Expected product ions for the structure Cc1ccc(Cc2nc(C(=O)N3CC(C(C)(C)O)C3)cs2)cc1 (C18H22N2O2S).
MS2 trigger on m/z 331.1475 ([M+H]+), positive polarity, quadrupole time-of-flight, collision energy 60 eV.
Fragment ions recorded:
#1 77.039/0.05 (C6H5+)
#2 79.055/0.06 (C6H7+)
#3 103.055/0.06 (C8H7+)
#4 105.070/1.00 (C8H9+)
#5 115.055/0.02
#6 137.043/0.04
#7 147.027/0.20
#8 148.035/0.31
#9 173.030/0.05 (C10H7NS+)
#10 216.049/0.13 (C12H10NOS+)
